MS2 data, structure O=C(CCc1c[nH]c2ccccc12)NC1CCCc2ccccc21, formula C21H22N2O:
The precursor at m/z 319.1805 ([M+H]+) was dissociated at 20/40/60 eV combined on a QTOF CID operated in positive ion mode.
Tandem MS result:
  {91.054, 314} C7H7+
  {103.054, 31} C8H7+
  {115.055, 26} C9H7+
  {116.062, 68} C9H8+
  {129.070, 63} C10H9+
  {130.065, 860} C9H8N+
  {131.086, 1000} C10H11+
  {172.076, 166} C11H10NO+
  {189.103, 125} C11H13N2O+
CCS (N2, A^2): 177.0
